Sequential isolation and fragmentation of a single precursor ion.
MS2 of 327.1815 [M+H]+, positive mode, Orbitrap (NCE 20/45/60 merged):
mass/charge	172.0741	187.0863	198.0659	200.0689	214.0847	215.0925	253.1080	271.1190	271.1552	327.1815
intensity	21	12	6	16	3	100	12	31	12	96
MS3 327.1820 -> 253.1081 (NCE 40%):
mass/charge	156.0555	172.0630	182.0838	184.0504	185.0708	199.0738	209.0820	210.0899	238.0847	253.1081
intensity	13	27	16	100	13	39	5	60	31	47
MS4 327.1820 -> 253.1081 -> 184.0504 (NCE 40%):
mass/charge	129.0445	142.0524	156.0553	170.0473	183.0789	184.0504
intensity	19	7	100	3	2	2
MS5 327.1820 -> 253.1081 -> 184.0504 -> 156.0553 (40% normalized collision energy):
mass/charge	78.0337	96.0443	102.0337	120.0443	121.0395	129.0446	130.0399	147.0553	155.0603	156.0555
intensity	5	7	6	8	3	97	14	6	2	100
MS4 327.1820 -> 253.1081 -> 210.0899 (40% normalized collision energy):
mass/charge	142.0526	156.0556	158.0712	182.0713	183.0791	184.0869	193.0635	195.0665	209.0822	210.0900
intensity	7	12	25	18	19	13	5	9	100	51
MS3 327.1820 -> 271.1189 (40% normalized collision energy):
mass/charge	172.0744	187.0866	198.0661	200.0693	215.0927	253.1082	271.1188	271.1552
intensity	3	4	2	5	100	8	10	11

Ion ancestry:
C18H23N4O2+ -(C4H10O)-> C14H13N4O+ -(C2H3O)-> C12H10N4+
C18H23N4O2+ -(C4H8)-> C14H15N4O2+
FORMULA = C18H22N4O2
SMILES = n1c(NC(=O)CC)c2cc3cc(OC)ccc3nc2n1CC(C)C
